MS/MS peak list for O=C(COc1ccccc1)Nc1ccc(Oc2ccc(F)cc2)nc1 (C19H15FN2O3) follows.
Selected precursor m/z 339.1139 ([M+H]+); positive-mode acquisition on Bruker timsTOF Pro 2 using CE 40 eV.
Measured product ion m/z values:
# 5-30%
176.075	203.072	112.033	231.057	96.038	202.067	105.046
# above 30% of base peak
245.073	107.061	135.056	217.078	204.070
Collision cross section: 186.8
